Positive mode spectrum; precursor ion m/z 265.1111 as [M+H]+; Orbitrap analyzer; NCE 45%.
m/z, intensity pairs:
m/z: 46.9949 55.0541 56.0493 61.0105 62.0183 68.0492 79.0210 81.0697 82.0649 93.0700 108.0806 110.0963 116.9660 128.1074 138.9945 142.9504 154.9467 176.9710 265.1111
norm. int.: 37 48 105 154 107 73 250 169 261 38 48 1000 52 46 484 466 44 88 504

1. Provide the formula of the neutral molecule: C14H17ClN2O
2. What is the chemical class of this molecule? Benzoic acids and derivatives
3. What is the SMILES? O=C(NC1CN2CCC1CC2)c1ccc(Cl)cc1
